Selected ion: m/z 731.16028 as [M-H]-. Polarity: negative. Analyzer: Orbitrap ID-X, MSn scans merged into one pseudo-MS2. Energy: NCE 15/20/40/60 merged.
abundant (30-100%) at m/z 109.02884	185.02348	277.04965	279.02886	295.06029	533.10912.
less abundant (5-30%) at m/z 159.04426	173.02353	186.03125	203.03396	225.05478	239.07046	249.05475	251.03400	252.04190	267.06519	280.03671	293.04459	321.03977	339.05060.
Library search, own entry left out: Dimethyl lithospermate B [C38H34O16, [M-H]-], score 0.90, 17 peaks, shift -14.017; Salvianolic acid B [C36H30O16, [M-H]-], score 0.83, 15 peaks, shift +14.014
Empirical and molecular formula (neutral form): C37H32O16
Elucidated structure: c1(O)cc(CC(OC(=O)C=Cc2ccc(O)c3c2C(C(=O)OC(Cc2ccc(O)c(O)c2)C(=O)OC)C(c2ccc(O)c(O)c2)O3)C(=O)O)ccc1O
Substance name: 9''-Methyl salvianolate B
